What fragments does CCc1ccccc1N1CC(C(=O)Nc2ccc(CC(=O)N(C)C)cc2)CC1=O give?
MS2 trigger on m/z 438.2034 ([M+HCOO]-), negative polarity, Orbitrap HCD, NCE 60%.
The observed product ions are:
[53.0028,4%]
[156.0813,5%]
[159.0683,17%]
[174.0918,11%]
[177.1027,17%]
[202.0867,5%]
[231.1132,100%]
[259.1081,21%]
